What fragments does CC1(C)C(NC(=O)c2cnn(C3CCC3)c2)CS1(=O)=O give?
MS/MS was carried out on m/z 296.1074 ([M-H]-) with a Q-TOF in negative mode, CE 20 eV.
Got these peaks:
strong (>30%): 190.0976 232.1464 296.1065
medium (5-30%): 164.0857 204.1170 218.1317
weak (<5%): 164.1037
CCS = 193.0
